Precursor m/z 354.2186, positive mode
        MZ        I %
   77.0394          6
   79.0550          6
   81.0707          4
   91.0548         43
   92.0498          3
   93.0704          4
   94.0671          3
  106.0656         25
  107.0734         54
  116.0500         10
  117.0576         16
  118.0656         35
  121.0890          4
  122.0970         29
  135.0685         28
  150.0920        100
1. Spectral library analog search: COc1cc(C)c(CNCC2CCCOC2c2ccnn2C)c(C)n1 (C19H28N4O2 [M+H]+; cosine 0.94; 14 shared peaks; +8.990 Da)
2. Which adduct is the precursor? [M+H]+
3. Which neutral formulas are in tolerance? C14H27N9S (+0.9 ppm), C21H27N3O2 (+2.8 ppm), C13H32ClN7S (-4.3 ppm), C18H31N3O2S (-6.7 ppm), C15H32ClN3O4 (+9.0 ppm); 31 CHNOPSFCl formulas within 10 ppm
4. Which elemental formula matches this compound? C21H27N3O2
5. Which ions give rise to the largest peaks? 150.0920 C9H12NO+; 122.0970 C8H12N+; 118.0656 C8H8N+; 107.0734 C7H9N+; 91.0548 C7H7+
6. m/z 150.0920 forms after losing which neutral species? C12H16N2O
7. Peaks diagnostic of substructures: 91.0548 = benzyl/tropylium; 77.0394 = phenyl
8. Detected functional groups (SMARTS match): amide, methoxy, tertiary amine, benzene ring, pyridine, piperazine
9. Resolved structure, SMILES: COc1cc(C)c(CN2CCN(C(=O)Cc3ccccc3)CC2)c(C)n1
10. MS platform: Bruker timsTOF Pro 2
11. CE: 60 eV
12. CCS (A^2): 190.6
